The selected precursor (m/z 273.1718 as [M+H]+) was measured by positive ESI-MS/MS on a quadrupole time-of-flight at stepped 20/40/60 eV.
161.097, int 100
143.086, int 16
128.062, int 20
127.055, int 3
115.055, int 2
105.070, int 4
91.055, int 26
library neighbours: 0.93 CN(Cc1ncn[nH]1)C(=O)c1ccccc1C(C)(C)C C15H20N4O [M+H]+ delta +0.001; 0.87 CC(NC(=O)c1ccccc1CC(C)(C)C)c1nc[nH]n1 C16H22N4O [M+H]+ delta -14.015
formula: C15H20N4O
fragments: 161.097 C11H13O+; 143.086 C11H11+; 128.062 C10H8+; 127.055 C10H7+
smiles: n1c[nH]nc1C(C)NC(=O)c1ccccc1C(C)(C)C
